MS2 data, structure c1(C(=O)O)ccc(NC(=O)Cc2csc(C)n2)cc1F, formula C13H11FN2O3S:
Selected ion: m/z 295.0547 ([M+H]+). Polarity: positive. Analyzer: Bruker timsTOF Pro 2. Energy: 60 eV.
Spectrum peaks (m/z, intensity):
strong (> 30 %): 70.995, 112.022. medium (5–30 %): 83.030, 90.033, 103.057, 110.040, 131.049, 138.035. weak (≤ 5 %): 77.040, 91.052, 97.011, 110.037, 135.026, 137.041, 140.020, 150.012.
Ion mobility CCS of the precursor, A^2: 170.1
